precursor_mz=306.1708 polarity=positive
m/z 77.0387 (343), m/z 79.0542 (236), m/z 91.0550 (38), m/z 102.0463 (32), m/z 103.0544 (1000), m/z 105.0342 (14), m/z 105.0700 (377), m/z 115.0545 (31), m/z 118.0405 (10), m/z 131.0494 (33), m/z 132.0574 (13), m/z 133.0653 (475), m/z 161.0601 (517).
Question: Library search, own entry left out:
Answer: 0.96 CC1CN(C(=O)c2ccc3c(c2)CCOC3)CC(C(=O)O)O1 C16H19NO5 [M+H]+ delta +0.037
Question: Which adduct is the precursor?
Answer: [M+H]+
Question: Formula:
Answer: C17H23NO4
Question: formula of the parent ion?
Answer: C17H24NO4+
Question: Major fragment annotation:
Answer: 161.0601 C10H9O2+, 133.0653 C9H9O+, 103.0544 C8H7+
Question: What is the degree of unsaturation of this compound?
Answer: 7
Question: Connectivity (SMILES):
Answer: CCC(CC)(CNC(=O)c1ccc2c(c1)CCOC2)C(=O)O
Question: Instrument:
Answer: Bruker timsTOF Pro 2
Question: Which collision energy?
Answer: 60 eV
Question: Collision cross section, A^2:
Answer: 175.8
